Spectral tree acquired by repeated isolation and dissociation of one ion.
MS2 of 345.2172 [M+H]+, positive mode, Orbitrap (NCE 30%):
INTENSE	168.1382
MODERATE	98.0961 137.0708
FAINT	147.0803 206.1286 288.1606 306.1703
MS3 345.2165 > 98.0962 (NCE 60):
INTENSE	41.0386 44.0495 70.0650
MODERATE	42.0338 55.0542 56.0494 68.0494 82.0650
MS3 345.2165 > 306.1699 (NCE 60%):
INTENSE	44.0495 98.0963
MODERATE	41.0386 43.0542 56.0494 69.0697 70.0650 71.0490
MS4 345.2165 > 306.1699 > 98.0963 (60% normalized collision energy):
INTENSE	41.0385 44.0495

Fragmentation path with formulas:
C20H29N2O3+ -(C14H17NO3)-> C6H12N+
Question: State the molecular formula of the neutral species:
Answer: C20H28N2O3
Question: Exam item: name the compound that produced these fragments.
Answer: 4-[(1-BUTANOYLPIPERIDIN-3-YL)METHOXY]-N-CYCLOPROPYLBENZAMIDE
Question: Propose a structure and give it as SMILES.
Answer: CCCC(=O)N1CCCC(COc2ccc(C(=O)NC3CC3)cc2)C1
